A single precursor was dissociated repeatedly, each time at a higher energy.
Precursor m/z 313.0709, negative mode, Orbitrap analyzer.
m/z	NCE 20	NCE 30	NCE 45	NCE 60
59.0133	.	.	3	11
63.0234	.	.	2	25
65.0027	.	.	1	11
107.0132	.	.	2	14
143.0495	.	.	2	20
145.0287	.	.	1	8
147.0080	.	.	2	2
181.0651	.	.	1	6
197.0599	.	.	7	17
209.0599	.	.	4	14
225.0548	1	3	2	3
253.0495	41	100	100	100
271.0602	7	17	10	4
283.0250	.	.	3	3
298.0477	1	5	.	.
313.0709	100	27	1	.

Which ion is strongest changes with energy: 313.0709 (C17H13O6-) at the low end, 253.0495 (C15H9O4-) at the high end.
Question: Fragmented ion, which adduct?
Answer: [M-H]-
Question: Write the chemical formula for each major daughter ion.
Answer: 271.0602 C15H11O5-; 253.0495 C15H9O4-; 209.0599 C14H9O2-; 197.0599 C13H9O2-; 143.0495 C10H7O-; 107.0132 C6H3O2-; 65.0027 C4HO-; 63.0234 C5H3-
Question: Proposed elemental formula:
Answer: C17H14O6
Question: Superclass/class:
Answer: Phenylpropanoids and polyketides > Flavonoids
Question: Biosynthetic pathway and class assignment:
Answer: Shikimates and Phenylpropanoids / Flavonoids / Dihydroflavonols
Question: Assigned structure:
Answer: CC(=O)OC1C(=O)c2c(O)cc(O)cc2OC1c1ccccc1
